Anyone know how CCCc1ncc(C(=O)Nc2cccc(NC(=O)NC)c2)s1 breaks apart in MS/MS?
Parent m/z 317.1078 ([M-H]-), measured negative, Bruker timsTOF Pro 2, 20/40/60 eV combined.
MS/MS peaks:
126.039 90 C6H8NS-
133.041 999 C7H5N2O-
190.062 177 C9H8N3O2-
260.086 63 C13H14N3OS-
286.066 28 C14H12N3O2S-
317.109 185 C15H17N4O2S-
